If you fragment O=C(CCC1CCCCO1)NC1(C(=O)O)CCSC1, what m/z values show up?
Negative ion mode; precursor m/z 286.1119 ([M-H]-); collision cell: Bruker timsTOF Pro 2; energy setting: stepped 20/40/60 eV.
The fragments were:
196.134;1.000
286.112;0.136
242.122;0.067
166.124;0.064
109.066;0.020
CCS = 171.4
